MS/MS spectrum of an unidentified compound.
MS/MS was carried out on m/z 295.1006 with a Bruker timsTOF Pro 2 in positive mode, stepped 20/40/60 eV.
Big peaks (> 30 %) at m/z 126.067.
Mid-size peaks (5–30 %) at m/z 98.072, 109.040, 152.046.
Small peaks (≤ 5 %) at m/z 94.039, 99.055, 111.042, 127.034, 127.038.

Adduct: [M+H]+
Fragments: 152.046 C6H6N3O2+, 109.040 C5H5N2O+, 98.072 C4H8N3+, 94.039 C4H4N3+
Formula: C13H12F2N4O2
Groups: urea; benzene ring; aryl fluoride
Name: 1-[(2,5-difluorophenyl)methyl]-3-(4-methyl-3-oxo-3,4-dihydropyrazin-2-yl)urea
Smiles: Cn1ccnc(NC(=O)NCc2cc(F)ccc2F)c1=O
